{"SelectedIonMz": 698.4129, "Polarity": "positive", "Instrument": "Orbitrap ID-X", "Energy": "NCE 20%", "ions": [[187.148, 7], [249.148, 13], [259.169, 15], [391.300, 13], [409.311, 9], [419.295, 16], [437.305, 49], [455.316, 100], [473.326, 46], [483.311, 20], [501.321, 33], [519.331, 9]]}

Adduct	[M+NH4]+
Formula	C36H56O12
Fragments	501.321 C30H45O6+, 483.311 C30H43O5+, 473.326 C29H45O5+, 455.316 C29H43O4+, 437.305 C29H41O3+, 419.295 C29H39O2+, 391.300 C28H39O+, 259.169 C17H23O2+
Class	Prenol lipids / Terpene glycosides
Np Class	Terpenoids > Triterpenoids > Ursane and Taraxastane triterpenoids
Smiles	CC1CCC2(C(=O)OC3OC(CO)C(O)C(O)C3O)CCC3(C)C(=CCC4C5(C)CC(O)C(O)C(C)(C(=O)O)C5CCC43C)C2C1(C)O
Name	Suavissimoside R1
Main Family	Rosaceae
